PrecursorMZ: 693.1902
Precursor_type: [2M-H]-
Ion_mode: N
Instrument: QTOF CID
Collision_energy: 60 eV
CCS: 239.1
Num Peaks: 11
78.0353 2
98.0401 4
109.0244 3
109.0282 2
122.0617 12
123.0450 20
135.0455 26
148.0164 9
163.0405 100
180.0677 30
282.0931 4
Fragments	163.0405 C9H7O3-, 148.0164 C8H4O3-, 135.0455 C8H7O2-, 123.0450 C7H7O2-
Formula	C15H16F3NO5
Groups	carboxylic acid, amide, methoxy, benzene ring, pyrrolidine, trifluoromethyl
Smiles	COc1cccc(OCC(=O)N2CCC(C(=O)O)(C(F)(F)F)C2)c1
Name	1-[2-(3-methoxyphenoxy)acetyl]-3-(trifluoromethyl)pyrrolidine-3-carboxylic acid
